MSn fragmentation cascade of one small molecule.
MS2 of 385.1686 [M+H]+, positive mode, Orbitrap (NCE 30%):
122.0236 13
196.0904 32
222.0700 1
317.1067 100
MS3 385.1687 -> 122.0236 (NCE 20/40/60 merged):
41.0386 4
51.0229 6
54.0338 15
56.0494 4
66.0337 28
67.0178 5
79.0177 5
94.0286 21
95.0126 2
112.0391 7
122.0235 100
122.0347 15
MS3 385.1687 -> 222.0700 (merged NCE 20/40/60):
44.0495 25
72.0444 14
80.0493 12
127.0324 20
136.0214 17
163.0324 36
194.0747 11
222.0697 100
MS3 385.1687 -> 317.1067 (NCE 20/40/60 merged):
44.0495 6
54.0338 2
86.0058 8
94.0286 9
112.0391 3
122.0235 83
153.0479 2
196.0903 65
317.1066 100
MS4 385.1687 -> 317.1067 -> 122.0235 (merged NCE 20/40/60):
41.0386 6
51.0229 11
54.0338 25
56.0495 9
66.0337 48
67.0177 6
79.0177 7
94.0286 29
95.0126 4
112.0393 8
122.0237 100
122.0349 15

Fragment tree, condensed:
C20H25N4O2S+ -(C14H21N3S)-> C6H4NO2+
C20H25N4O2S+ -(C10H13NO)-> C10H12N3OS+
C20H25N4O2S+ -(C5H8)-> C15H17N4O2S+ -(C9H13N3S)-> C6H4NO2+
So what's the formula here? C20H24N4O2S. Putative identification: 2-(cyclopentyloxy)-5-[5-(1,3-thiazol-2-yl)-octahydropyrrolo[3,4-c]pyrrole-2-carbonyl]pyridine. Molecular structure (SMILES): O=C(c1ccc(OC2CCCC2)nc1)N1CC2CN(c3nccs3)CC2C1.
